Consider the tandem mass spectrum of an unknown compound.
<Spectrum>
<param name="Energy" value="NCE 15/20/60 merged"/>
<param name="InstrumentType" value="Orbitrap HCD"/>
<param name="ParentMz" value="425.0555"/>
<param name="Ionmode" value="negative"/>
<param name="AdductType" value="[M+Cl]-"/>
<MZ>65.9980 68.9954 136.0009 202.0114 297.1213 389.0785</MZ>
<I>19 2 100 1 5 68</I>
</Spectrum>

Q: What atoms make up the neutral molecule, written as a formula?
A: C16H17F3N2O4S
Q: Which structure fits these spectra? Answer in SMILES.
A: O=S(=O)(NCCC1=CCCCC1)c1ccc(-c2cc(C(F)(F)F)on2)o1
Q: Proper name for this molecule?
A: N-[2-(CYCLOHEX-1-EN-1-YL)ETHYL]-5-[5-(TRIFLUOROMETHYL)-1,2-OXAZOL-3-YL]FURAN-2-SULFONAMIDE
